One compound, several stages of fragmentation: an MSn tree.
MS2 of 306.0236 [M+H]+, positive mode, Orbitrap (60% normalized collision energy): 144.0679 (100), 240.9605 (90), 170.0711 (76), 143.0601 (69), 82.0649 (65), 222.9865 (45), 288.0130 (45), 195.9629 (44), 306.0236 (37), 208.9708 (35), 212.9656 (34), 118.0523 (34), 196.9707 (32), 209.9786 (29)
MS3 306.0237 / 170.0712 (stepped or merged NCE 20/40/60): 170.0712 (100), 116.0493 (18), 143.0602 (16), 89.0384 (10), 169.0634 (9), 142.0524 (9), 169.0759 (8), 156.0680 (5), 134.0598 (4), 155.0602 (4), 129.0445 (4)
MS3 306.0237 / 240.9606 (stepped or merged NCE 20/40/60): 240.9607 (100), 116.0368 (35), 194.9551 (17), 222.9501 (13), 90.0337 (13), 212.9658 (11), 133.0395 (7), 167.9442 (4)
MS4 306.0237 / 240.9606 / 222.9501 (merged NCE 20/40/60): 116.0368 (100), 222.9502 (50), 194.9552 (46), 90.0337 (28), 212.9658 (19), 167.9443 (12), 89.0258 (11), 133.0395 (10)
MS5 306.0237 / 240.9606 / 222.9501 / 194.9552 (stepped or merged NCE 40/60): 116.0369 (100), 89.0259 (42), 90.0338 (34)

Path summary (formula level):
C13H13BrN3O+, minus C3H5BrO gives C10H8N3+
Formula: C13H12BrN3O
Smiles: O=C1c2c(Br)c3ncccc3n2CCN1C1CC1
